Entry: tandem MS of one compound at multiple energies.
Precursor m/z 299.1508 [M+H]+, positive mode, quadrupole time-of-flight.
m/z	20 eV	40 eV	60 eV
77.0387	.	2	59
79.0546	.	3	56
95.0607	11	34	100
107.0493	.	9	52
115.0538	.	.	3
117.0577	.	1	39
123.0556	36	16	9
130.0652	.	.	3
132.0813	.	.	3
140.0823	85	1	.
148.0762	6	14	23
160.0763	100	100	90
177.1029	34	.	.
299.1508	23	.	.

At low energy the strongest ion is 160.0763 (C10H10NO+), but at high energy 95.0607 (C5H7N2+) outgrows it.
formula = C16H18N4O2
smiles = Cc1cc(CC(=O)NCCc2nc3c(C)cccc3o2)n[nH]1
